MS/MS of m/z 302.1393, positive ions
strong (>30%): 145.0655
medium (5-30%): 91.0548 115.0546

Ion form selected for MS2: [M+H]+
Which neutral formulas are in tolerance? C10H19N7O2S (-0.2 ppm), C14H20FNO5 (-1.8 ppm), C17H19NO4 (+2.0 ppm), C11H20N5O3P (+5.5 ppm), C18H20FNS (+6.6 ppm); 32 CHNOPSFCl formulas within 10 ppm
Anyone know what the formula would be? C17H19NO4
Interpreted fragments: 145.0655 C10H9O+, 115.0546 C9H7+, 91.0548 C7H7+
How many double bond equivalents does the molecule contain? 9
Annotation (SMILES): Cc1ccc2oc(CN3CC4COCC4(C(=O)O)C3)cc2c1
What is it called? rac-(3aR,6aR)-5-[(5-methyl-1-benzofuran-2-yl)methyl]-hexahydro-1H-furo[3,4-c]pyrrole-3a-carboxylic acid
Which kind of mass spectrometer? Bruker timsTOF Pro 2
Which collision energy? 20/40/60 eV combined
Collision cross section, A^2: 173.8
